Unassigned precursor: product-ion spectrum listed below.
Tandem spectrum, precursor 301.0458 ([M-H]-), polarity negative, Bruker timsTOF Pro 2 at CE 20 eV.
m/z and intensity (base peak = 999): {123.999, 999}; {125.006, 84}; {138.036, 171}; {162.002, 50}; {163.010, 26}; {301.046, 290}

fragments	123.999 C6H4OS-
formula	C15H11FN2O2S
rdbe	11
smiles	c1ccc(SCc2nnc(-c3cccc(F)c3)o2)c(O)c1
